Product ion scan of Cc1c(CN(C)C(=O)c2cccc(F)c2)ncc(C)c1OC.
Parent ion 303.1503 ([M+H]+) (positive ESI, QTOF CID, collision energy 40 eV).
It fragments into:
pico m/z 77.039, int. 16 (C6H5+)
pico m/z 79.055, int. 2
pico m/z 91.055, int. 10 (C7H7+)
pico m/z 93.070, int. 32
pico m/z 94.042, int. 3
pico m/z 95.030, int. 27 (C6H4F+)
pico m/z 120.082, int. 100
pico m/z 123.025, int. 65 (C7H4FO+)
pico m/z 135.068, int. 3
pico m/z 150.092, int. 49
pico m/z 179.119, int. 3
